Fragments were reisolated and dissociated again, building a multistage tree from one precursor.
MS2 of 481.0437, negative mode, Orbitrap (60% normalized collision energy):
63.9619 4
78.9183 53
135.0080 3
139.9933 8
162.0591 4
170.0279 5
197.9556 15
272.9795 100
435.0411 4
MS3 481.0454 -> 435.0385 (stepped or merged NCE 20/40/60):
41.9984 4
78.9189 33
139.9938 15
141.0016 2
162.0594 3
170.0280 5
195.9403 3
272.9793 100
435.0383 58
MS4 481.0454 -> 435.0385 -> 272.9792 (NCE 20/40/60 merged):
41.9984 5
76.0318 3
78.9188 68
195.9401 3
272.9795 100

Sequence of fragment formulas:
C20H22BrN2O5S- -(CH2O2)-> C19H20BrN2O3S- -(C6H12NO2S)-> C13H8BrNO-
Which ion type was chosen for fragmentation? [M+HCOO]-
Top-ranked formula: C19H21BrN2O3S
Structure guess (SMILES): CN(C1CCCC1)S(=O)(=O)c1ccc(C(=O)Nc2cccc(Br)c2)cc1
